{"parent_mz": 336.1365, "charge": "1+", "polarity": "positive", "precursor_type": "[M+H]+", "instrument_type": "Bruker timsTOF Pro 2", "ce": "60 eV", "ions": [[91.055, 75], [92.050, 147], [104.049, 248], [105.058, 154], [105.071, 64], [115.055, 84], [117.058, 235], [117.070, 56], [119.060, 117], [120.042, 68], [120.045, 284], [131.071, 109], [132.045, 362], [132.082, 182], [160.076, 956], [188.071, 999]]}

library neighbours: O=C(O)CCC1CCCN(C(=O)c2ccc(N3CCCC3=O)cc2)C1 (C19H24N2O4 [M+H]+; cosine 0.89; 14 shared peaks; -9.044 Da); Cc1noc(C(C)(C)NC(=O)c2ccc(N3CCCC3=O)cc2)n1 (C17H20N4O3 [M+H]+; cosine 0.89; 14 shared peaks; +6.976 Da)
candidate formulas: C14H23FNO5P (-1.7 ppm), C8H23ClFN7O2S (-4.3 ppm), C19H17N3O3 (+6.7 ppm); 59 CHNOPSFCl formulas within 10 ppm
formula: C19H17N3O3
precursor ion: C19H18N3O3+
groups: amide; lactam; benzene ring
smiles: O=C1CN(C(=O)c2ccc(N3CCCC3=O)cc2)c2ccccc2N1
name: 4-[4-(2-oxopyrrolidin-1-yl)benzoyl]-1,2,3,4-tetrahydroquinoxalin-2-one
